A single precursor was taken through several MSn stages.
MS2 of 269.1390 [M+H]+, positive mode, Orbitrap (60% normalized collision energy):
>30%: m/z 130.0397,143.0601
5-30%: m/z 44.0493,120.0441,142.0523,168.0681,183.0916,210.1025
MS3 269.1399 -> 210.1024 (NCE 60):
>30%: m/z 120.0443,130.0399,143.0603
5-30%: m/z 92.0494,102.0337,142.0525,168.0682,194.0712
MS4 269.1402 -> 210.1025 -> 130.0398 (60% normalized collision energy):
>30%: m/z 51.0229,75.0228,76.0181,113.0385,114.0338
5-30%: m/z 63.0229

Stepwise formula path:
C15H17N4O+ -(C2H5NO)-> C13H12N3+ -(C6H8)-> C7H4N3+
Molecular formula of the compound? C15H16N4O
Annotation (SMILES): CC(=O)NC(C)c1cnn(-c2ccc(C#N)cc2)c1C
